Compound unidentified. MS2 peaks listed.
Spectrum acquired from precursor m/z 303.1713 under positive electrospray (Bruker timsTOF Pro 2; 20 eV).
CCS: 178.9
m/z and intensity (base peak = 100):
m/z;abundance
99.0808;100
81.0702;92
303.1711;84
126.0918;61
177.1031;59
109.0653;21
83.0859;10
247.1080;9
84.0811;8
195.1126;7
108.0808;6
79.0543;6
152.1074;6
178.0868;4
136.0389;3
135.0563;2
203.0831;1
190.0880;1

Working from [M+H]+: M = 303.1713 - 1.0073 = 302.1640 Da.
Q: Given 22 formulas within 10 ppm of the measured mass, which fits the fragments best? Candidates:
C10H22N8OS +1.0 ppm, 100%
C17H22N2O3 +3.2 ppm, 100%
C11H23N6O2P +6.7 ppm, 99%
C10H19FN8O2 +8.4 ppm, 100%
C12H20F2N6O -8.7 ppm, 97%
Rather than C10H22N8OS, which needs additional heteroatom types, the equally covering C17H22N2O3 is selected (+3.2 ppm, RDBE 8).
Explaining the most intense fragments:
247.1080 C13H15N2O3+, loss of C4H8
177.1031 C10H13N2O+, loss of C7H10O2
109.0653 C7H9O+, loss of C10H14N2O2
99.0808 C6H11O+, loss of C11H12N2O2
83.0859 C6H11+, loss of C11H12N2O3
81.0702 C6H9+, loss of C11H14N2O3
79.0543 C6H7+, loss of C11H16N2O3
Q: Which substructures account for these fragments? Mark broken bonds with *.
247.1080 *CC(O*)c1nc(-c2cccc(OCCC)c2)no1
109.0653 *COc1cccc(*)c1
99.0808 *C1CCC(C)(C)O1
79.0543 *c1cccc(*)c1
All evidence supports C17H22N2O3 with the connectivity CCCOc1cccc(-c2noc(C3CCC(C)(C)O3)n2)c1.
